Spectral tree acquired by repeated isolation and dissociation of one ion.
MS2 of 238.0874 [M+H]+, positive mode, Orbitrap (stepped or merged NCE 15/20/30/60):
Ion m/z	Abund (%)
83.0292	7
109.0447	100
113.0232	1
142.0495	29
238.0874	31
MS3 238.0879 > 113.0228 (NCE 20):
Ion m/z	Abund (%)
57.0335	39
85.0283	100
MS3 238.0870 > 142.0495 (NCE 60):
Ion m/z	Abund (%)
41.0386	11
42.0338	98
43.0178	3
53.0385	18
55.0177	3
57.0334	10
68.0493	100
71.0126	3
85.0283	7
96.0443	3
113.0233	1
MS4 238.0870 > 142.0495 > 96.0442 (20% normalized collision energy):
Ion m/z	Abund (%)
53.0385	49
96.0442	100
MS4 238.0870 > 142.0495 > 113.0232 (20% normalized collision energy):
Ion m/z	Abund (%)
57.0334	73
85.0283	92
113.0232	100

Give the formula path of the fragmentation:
C12H13FNO3+ -(C7H8FN)-> C5H5O3+
C12H13FNO3+ -(C6H5F)-> C6H8NO3+ -(CH2O2)-> C5H6NO+
C12H13FNO3+ -(C6H5F)-> C6H8NO3+ -(CH3N)-> C5H5O3+
FORMULA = C12H12FNO3
SMILES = C1(C(=O)O)CC(=O)N(Cc2ccccc2F)C1
